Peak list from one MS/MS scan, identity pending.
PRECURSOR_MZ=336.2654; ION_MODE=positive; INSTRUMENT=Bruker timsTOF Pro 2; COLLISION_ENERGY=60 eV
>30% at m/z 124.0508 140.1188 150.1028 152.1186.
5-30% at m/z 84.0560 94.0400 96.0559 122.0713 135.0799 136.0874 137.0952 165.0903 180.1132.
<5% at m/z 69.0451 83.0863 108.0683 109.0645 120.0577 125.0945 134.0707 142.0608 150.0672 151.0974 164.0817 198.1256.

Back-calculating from [M+H]+, 336.2654 - 1.0073 yields a neutral mass of 335.2581 Da.
Q: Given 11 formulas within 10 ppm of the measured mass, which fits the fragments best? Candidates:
C17H38NO3P -2.4 ppm, 87%
C19H33N3O2 +2.5 ppm, 100%
C18H38ClNO2 -2.9 ppm, 50%
C14H31F2N7 -8.3 ppm, 34%
C17H32F3N3 +9.8 ppm, 39%
Record: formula C19H33N3O2; mass accuracy +2.5 ppm; RDBE 5; chosen by fragment support.
What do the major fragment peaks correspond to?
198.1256 C9H16N3O2+, loss of C10H18
180.1132 C9H14N3O+, loss of C10H20O
152.1186 C8H14N3+, loss of C11H20O2
150.1028 C8H12N3+, loss of C11H22O2
140.1188 C7H14N3+, loss of C12H20O2
136.0874 C7H10N3+, loss of C12H24O2
83.0863 C6H11+, loss of C13H23N3O2
Structural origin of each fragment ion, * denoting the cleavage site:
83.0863 *C1CCCCC1
Taken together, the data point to 2-(cyclohexyloxy)-N-(1,3-di-tert-butyl-1H-pyrazol-5-yl)acetamide (C19H33N3O2; C1CCCC(OCC(=O)Nc2cc(C(C)(C)C)nn2C(C)(C)C)C1).
